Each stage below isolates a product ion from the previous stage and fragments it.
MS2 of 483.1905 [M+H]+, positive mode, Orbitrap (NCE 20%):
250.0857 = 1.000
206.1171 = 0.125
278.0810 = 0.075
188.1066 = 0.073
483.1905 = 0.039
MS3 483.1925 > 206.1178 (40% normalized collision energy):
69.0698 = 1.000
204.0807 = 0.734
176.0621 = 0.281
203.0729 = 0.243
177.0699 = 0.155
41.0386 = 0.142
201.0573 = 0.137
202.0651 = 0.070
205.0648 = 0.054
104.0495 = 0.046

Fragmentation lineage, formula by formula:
C29H27N2O5+ -(C17H11NO3)-> C12H16NO2+
{"formula": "C29H26N2O5", "smiles": "CC1(C)CN(c2ccccc2)C(=O)C1OC(=O)C(Cc1ccccc1)N1C(=O)c2ccccc2C1=O", "name": "4,4-dimethyl-2-oxo-1-phenyl-3-pyrrolidinyl 2-(1,3-dioxo-1,3-dihydro-2H-isoindol-2-yl)-3-phenylpropanoate"}
